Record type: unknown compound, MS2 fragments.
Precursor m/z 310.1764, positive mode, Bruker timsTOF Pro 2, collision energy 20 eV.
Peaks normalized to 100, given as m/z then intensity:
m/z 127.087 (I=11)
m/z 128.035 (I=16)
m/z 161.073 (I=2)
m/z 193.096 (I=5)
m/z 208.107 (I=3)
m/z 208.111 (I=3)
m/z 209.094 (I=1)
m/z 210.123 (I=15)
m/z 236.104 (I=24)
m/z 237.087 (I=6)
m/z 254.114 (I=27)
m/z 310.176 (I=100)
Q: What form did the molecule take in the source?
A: [M+H]+
Q: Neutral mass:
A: 309.1689
Q: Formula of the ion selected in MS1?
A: C15H24N3O4+
Q: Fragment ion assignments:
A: 254.114 C11H16N3O4+; 236.104 C11H14N3O3+; 128.035 C5H6NO3+
Q: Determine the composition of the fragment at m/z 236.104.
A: C11H14N3O3+
Q: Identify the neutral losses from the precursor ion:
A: C4H8 (butene) to 254.114
Q: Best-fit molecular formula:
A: C15H23N3O4
Q: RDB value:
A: 6
Q: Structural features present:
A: carboxylic acid; lactam; methoxy; pyrazole
Q: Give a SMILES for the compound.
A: c1c(C2C(C(=O)O)CC(=O)N2C(C)(C)C)cnn1CCOC
